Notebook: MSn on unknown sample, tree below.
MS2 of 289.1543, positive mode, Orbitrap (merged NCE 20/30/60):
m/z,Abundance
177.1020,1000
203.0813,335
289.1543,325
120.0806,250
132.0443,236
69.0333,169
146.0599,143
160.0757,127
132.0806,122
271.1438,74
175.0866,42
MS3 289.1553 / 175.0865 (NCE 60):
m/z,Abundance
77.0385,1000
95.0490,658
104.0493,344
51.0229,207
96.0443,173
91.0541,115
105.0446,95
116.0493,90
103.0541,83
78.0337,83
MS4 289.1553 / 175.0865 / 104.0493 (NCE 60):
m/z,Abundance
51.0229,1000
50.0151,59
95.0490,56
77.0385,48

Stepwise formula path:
C16H21N2O3+, minus C6H10O2 gives C10H11N2O+, minus C3H5NO gives C7H6N+
ADDUCT	[M+H]+
FORMULA	C16H20N2O3
SMILES	CC1OCCC1C(=O)Nc1ccc2c(c1)C(=O)N(C)CC2
